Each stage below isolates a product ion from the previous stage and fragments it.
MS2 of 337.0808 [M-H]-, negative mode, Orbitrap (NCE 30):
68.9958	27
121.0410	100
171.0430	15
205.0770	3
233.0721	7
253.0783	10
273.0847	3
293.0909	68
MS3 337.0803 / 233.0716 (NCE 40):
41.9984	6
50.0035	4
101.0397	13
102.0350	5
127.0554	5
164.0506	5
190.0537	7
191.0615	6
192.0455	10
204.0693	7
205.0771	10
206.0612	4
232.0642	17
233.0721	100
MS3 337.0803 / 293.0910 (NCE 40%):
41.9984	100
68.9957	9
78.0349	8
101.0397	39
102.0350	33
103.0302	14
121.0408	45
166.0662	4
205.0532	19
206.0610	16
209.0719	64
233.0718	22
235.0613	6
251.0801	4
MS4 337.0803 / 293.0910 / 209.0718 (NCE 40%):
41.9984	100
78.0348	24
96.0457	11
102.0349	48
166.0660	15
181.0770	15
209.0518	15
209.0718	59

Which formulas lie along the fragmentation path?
C16H12F3N2O3-, minus CH3F3O2 gives C15H9N2O-
C16H12F3N2O3-, minus CO2 gives C15H12F3N2O-, minus C2H3F3 gives C13H9N2O-
Formula	C16H13F3N2O3
Smiles	O=C(O)c1ccc(C(=O)NC(CC(F)(F)F)c2ccccc2)nc1
